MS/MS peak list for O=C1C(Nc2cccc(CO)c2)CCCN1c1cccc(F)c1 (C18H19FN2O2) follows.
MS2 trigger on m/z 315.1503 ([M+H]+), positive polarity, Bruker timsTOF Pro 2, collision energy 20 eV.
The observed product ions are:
peaks:
  - [158.0969, 53, "C11H12N+"]
  - [162.0719, 236, "C10H9FN+"]
  - [164.0874, 399, "C10H11FN+"]
  - [176.1072, 255, "C11H14NO+"]
  - [269.1453, 999, "C17H18FN2+"]
  - [279.1301, 335, "C18H16FN2+"]
  - [297.1404, 418, "C18H18FN2O+"]
  - [315.1508, 53, "C18H20FN2O2+"]
CCS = 178.1
